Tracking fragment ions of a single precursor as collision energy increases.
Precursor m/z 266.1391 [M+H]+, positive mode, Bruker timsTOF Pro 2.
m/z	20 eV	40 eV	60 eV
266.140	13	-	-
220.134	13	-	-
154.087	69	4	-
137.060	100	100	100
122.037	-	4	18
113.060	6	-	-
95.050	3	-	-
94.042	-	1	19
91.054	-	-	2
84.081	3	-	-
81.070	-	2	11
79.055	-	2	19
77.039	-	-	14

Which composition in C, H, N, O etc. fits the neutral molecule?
C14H19NO4
Resolved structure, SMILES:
CCc1cc(C)c(C(=O)NC(C)(C(=O)O)C2CC2)o1
Molecule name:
2-cyclopropyl-2-[(5-ethyl-3-methylfuran-2-yl)formamido]propanoic acid
